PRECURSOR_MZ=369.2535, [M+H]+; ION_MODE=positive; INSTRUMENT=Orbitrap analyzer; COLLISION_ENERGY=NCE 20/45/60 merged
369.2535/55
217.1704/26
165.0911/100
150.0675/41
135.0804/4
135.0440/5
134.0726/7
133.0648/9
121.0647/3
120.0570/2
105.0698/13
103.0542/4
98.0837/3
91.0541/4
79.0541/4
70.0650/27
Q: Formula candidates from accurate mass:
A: C23H32N2O2 (-0.4 ppm), C16H32N8S (-2.3 ppm), C17H38Cl2N4 (-3.1 ppm), C18H32F4N2O (+3.1 ppm), C21H37O3P (-4.9 ppm); 14 CHNOPSFCl formulas within 5 ppm
Q: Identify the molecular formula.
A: C23H32N2O2
Q: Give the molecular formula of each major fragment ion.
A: 165.0911 C10H13O2+; 150.0675 C9H10O2+; 70.0650 C4H8N+
Q: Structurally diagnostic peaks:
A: 91.0541 = benzyl/tropylium
Q: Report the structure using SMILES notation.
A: c1ccccc1CCCN1CCN(CCc2ccc(OC)c(OC)c2)CC1
Q: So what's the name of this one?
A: Cutamesine
